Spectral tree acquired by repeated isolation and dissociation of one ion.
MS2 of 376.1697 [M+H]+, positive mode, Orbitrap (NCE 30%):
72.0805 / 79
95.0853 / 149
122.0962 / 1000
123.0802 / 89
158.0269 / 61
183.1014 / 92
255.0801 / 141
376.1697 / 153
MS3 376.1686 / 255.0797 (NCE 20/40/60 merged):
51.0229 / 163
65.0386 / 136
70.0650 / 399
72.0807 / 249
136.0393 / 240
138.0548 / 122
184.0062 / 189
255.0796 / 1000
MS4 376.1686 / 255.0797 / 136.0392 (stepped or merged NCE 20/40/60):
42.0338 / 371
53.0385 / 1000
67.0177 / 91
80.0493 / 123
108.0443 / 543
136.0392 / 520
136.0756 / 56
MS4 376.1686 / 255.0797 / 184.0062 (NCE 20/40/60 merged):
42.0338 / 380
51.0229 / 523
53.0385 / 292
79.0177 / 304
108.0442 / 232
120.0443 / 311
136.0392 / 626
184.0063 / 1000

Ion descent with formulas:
C19H26N3O3S+, minus C8H11N gives C11H15N2O3S+, minus C4H9N gives C7H6NO3S+
Q: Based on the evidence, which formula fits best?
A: C19H25N3O3S
Q: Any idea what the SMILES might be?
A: N1(S(=O)(=O)c2c(C)[nH]c(C(=O)Nc3cccc(C)c3C)c2C)CCCC1
Q: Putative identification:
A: N-(2,3-DIMETHYLPHENYL)-3,5-DIMETHYL-4-(PYRROLIDINE-1-SULFONYL)-1H-PYRROLE-2-CARBOXAMIDE
